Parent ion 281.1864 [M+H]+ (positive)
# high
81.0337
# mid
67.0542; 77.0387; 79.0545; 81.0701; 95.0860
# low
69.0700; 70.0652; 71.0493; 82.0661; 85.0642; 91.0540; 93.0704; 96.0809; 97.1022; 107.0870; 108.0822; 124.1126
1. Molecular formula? C15H24N2O3
2. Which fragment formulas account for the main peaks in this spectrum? 95.0860 C7H11+, 93.0704 C7H9+, 81.0701 C6H9+, 81.0337 C5H5O+, 79.0545 C6H7+, 69.0700 C5H9+, 67.0542 C5H7+
3. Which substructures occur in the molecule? urea; furan
4. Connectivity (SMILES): CC(C)(C)C1OCCC1CNC(=O)NCc1ccoc1
5. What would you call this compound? 3-{[(2S,3R)-2-tert-butyloxolan-3-yl]methyl}-1-[(furan-3-yl)methyl]urea
6. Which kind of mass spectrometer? Bruker timsTOF Pro 2
7. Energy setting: 60 eV
8. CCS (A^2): 165.9
